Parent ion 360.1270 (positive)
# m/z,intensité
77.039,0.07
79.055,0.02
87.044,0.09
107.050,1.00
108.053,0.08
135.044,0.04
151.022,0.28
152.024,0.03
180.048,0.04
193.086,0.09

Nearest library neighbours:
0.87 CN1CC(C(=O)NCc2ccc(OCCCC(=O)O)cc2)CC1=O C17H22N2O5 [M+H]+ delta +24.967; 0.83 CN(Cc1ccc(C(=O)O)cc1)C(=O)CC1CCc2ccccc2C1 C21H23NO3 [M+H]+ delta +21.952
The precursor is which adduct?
[M+H]+
Empirical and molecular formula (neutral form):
C19H21NO4S
Any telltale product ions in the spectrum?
107.050 = hydroxybenzyl; 77.039 = phenyl
Compound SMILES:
C(NC(=O)c1cc2c(s1)CCC2)c1ccc(OCCCC(=O)O)cc1
Which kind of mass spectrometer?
Bruker timsTOF Pro 2
Collision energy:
stepped 20/40/60 eV
CCS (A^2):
187.8
